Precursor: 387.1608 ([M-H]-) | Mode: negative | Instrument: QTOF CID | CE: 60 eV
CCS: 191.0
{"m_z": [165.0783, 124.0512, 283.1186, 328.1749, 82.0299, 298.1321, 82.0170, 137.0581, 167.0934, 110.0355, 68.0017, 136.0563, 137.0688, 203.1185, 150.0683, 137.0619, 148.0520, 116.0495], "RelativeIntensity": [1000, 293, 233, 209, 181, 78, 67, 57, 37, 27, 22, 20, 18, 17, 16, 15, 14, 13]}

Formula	C18H24N6O2S
Smiles	CN(C)Cc1ccccc1C(=O)N1CCN(CC(=O)Nc2nncs2)CC1
